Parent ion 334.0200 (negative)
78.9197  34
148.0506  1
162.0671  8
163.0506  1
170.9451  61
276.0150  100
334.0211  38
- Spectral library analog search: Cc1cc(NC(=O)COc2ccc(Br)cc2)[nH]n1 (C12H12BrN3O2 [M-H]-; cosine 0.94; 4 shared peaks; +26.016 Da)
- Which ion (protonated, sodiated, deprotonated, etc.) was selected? [M-H]-
- Formula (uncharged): C14H14BrN3O2
- Report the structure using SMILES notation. C1(c2cc(NC(=O)COc3ccc(Br)cc3)[nH]n2)CC1
- Which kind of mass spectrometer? Bruker timsTOF Pro 2
- Which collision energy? stepped 20/40/60 eV
- CCS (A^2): 175.5
